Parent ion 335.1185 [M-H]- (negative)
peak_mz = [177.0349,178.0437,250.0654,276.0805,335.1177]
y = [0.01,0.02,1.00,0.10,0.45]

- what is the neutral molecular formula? C15H20N4O3S
- What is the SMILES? CCOC(=O)c1sc2nc(C)nc(NC(C)CC(N)=O)c2c1C
- Which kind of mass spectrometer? Bruker timsTOF Pro 2
- Collision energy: 20 eV
- Collision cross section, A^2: 182.8
